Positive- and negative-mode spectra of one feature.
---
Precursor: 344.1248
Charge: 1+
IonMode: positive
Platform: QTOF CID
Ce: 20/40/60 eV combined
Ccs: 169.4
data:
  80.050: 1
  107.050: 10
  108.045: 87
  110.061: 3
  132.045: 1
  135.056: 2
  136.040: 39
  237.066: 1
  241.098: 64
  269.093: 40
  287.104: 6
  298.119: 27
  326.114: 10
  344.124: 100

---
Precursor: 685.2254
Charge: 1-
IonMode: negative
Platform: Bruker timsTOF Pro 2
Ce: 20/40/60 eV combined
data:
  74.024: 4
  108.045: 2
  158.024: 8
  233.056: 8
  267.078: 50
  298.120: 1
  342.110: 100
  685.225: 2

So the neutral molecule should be 343.1175 from 344.1248 as [M+H]+; 343.1163 from 685.2254 as [2M-H]-.
Formula: C17H17N3O5
Fragments: from the [2M-H]- precursor, 342.110 C17H16N3O5-; 267.078 C15H11N2O3-; 233.056 C11H9N2O4-; 158.024 C9H4NO2-; 74.024 C2H4NO2-
Smiles: Cn1c(C(=O)Nc2ccc(CC(=O)NCC(=O)O)cc2)cccc1=O
